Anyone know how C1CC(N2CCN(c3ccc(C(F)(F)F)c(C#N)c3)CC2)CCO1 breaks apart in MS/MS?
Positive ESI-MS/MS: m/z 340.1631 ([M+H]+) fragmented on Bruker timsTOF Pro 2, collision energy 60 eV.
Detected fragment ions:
mass_to_charge: 205.057 RelativeIntensity: 266 label: C11H7F2N2+ / mass_to_charge: 197.032 RelativeIntensity: 999 label: C9H4F3N2+ / mass_to_charge: 193.057 RelativeIntensity: 606 label: C10H7F2N2+ / mass_to_charge: 170.022 RelativeIntensity: 521 label: C8H3F3N+ / mass_to_charge: 157.053 RelativeIntensity: 276 / mass_to_charge: 153.044 RelativeIntensity: 227 / mass_to_charge: 152.030 RelativeIntensity: 638 label: C8H4F2N+ / mass_to_charge: 67.055 RelativeIntensity: 239 label: C5H7+
Ion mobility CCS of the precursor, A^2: 180.1
